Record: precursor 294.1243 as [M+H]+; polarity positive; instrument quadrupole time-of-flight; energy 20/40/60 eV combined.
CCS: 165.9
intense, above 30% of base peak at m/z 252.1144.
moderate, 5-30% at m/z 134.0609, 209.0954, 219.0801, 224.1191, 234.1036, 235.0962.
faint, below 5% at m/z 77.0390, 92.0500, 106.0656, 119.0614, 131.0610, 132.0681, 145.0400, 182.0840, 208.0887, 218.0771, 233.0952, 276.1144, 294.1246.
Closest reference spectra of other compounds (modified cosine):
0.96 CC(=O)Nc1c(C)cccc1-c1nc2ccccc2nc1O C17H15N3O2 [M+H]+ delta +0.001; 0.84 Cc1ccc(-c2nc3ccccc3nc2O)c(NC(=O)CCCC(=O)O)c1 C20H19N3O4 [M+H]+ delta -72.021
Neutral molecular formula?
C17H15N3O2
What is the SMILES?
CC(=O)Nc1cc(C)ccc1-c1nc2ccccc2nc1O
